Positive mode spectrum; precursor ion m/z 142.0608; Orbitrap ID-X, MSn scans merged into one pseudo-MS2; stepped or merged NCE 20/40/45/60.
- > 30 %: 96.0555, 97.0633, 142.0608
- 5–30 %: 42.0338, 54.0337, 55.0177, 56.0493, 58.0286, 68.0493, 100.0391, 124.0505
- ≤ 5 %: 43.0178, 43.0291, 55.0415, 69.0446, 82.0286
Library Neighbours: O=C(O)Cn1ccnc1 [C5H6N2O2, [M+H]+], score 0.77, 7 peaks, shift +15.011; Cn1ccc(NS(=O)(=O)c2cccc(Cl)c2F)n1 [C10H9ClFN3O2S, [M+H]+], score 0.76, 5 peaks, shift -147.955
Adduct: [M+H]+
Formula: C5H7N3O2
Fragments: 124.0505 C5H6N3O+; 97.0633 C4H7N3+; 96.0555 C4H6N3+; 43.0178 C2H3O+
Smiles: Cn1nncc1CC(=O)O
